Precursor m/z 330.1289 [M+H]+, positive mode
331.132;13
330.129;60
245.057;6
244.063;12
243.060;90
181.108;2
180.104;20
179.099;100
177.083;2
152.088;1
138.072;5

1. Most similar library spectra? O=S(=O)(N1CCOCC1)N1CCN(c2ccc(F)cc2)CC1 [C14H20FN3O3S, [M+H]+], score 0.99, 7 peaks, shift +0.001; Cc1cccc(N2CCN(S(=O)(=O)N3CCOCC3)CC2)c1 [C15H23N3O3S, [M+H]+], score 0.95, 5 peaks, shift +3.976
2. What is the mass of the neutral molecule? 329.1209
3. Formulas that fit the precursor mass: C14H18ClF2N5 (-0.8 ppm), C11H21F2N3O4S (-1.4 ppm), C14H20FN3O3S (+2.1 ppm), C10H20FN3O8 (-5.5 ppm), C12H20ClN7S (+8.1 ppm); 52 CHNOPSFCl formulas within 10 ppm
4. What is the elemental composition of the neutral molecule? C14H20FN3O3S
5. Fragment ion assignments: 243.060 C10H12FN2O2S+; 179.099 C10H12FN2+; 138.072 C8H9FN+
6. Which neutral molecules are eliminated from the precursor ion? C4H9NO (morpholine) to 243.060
7. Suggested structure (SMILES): O=S(=O)(N1CCOCC1)N1CCN(c2ccccc2F)CC1
8. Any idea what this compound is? 4-{[4-(2-fluorophenyl)piperazin-1-yl]sulfonyl}morpholine
9. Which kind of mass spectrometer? Bruker timsTOF Pro 2
10. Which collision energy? 20 eV
11. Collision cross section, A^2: 169.6
